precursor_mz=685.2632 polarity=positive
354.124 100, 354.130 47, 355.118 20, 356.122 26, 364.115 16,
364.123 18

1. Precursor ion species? [2M+Na]+
2. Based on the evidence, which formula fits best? C17H21N3O2S
3. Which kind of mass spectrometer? Bruker timsTOF Pro 2
4. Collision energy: 20 eV
5. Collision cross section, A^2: 254.8
